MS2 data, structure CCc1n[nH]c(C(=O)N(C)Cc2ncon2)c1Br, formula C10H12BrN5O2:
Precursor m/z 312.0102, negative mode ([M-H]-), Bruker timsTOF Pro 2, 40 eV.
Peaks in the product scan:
• 69.0087	100
• 78.9184	90
• 93.0447	5
• 117.9288	15
• 120.0474	9
• 172.9711	23
• 199.9599	7
• 212.9789	9
• 225.9610	8
• 241.9927	11
• 242.9897	10
• 268.9934	23
• 268.9996	12
